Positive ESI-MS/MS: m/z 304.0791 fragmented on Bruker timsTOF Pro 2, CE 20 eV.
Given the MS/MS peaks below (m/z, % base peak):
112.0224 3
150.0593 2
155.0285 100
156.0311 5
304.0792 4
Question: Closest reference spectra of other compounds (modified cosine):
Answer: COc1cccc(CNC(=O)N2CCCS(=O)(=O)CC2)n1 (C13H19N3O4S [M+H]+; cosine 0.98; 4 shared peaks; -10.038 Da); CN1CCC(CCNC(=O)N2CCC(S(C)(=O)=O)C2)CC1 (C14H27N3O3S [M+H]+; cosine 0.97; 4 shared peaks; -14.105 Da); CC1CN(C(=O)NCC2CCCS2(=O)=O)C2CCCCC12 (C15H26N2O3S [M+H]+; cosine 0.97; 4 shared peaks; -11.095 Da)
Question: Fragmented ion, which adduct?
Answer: [M+H]+
Question: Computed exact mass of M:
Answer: 303.0711
Question: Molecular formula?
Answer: C11H17N3O3S2
Question: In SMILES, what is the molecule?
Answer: c1cnc(CCNC(=O)N2CCS(=O)(=O)CC2C)s1
